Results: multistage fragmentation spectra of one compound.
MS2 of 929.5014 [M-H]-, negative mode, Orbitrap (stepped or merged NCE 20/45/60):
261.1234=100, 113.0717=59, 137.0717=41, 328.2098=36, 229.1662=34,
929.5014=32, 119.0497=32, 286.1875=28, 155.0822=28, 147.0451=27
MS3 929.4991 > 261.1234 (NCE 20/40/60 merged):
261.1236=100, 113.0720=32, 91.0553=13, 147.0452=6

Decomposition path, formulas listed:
C46H65N12O9- -(C32H48N10O6)-> C14H17N2O3-
Deduce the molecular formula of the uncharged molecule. C46H66N12O9
Resolved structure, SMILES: O=C(NC(C(=O)NC(Cc1cnc[nH]1)C(=O)N1CCCC1C(=O)NC(Cc1ccccc1)C(=O)O)C(C)CC)C(Cc1ccc(O)cc1)NC(=O)C(NC(=O)C(N)CCCN=C(N)N)C(C)C
Best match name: Angiotensin iii
